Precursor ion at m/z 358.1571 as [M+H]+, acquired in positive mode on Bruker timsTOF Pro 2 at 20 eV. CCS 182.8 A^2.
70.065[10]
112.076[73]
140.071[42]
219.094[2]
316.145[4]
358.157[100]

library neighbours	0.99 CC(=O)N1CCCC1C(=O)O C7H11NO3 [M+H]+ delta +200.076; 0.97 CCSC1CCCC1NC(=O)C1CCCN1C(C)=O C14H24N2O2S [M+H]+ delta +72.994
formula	C19H20FN3O3
neutral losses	C2H2O (ketene) to 316.145
diagnostic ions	70.065 = pyrrolinium (proline/pyrrolidine immonium)
rdbe	11
smiles	CC(=O)N1CCCC1C(=O)NCc1ccnc(Oc2ccc(F)cc2)c1
